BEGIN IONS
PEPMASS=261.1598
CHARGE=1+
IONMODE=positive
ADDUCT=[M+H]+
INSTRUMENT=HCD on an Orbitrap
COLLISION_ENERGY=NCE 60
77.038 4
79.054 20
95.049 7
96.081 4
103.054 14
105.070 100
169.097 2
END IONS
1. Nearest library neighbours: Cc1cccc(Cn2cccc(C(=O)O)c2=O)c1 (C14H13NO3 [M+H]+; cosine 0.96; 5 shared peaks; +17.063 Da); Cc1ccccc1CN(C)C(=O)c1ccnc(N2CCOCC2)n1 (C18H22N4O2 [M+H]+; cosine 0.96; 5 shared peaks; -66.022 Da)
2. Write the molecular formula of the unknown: C15H20N2O2
3. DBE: 7
4. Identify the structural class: Azaspirodecane derivatives
5. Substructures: tertiary amine, carbamate, benzene ring, piperidine
6. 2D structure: O=C1NCC2(CCN(CCc3ccccc3)CC2)O1
7. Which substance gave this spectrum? fenspiride
